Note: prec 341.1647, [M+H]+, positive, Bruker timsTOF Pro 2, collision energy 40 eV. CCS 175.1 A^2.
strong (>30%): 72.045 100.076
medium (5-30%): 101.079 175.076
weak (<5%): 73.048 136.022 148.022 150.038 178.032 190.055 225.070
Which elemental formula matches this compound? C15H24N4O3S
SMILES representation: CCN(CC)C(=O)N1CCN(c2ccccc2S(N)(=O)=O)CC1
